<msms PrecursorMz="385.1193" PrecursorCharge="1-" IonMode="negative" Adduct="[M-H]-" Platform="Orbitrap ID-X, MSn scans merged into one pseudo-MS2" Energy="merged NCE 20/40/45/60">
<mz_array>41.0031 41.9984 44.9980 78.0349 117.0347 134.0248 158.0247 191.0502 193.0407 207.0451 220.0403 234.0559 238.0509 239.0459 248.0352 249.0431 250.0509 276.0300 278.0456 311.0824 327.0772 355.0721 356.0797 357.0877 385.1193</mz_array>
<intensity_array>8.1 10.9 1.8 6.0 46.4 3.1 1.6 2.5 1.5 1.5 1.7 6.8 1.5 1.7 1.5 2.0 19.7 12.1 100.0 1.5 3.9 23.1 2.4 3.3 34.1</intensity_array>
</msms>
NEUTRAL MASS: 386.1267
PRECURSOR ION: C23H17N2O4-
DIAGNOSTIC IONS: 41.9984 = cyanate
FORMULA: C23H18N2O4
RDBE: 16
GROUPS: amide, benzene ring, pyridine
SMILES: CCOc1ccccc1-c1cc(=O)c2ccc(NC(=O)c3ccncc3)cc2o1
